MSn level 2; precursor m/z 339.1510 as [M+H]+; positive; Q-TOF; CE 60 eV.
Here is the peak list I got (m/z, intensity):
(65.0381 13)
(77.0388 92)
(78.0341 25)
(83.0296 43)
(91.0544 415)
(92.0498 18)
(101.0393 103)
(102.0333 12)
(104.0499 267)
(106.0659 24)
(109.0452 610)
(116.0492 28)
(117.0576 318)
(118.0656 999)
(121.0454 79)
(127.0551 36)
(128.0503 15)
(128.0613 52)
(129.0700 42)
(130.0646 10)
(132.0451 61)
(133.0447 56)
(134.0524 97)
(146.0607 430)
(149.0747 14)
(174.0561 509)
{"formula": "C20H19FN2O2", "groups": "amide; lactam; benzene ring; aryl fluoride", "smiles": "C(NC(=O)c1ccc2c(c1)CCC(=O)N2)C1(c2cccc(F)c2)CC1"}
